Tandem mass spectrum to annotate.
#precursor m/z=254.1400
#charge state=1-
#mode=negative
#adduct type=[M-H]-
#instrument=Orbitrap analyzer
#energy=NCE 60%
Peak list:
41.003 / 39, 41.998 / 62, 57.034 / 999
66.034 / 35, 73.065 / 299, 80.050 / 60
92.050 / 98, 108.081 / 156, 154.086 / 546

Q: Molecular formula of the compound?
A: C13H21NO4
Q: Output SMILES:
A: CC(C)(C)OC(=O)N1CC2C(C1C(=O)O)C2(C)C
